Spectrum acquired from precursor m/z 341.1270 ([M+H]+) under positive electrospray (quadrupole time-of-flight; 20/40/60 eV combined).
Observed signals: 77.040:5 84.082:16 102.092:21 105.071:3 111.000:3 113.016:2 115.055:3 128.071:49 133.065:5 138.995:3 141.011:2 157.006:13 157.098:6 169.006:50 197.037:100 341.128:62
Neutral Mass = 340.1190
Precursor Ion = C16H22ClN2O4+
Fragments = 197.037 C10H10ClO2+; 169.006 C8H6ClO2+; 128.071 C6H10NO2+
Diagnostic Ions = 84.082 = tetrahydropyridinium (piperidine type); 77.040 = phenyl
Formula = C16H21ClN2O4
Rdbe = 7
Groups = alcohol; urea; benzene ring; piperidine; aryl chloride
Smiles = O=C(NCc1cc(Cl)c2c(c1)OCCCO2)N1CCC(O)CC1
Name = N-[(9-chloro-3,4-dihydro-2H-1,5-benzodioxepin-7-yl)methyl]-4-hydroxypiperidine-1-carboxamide
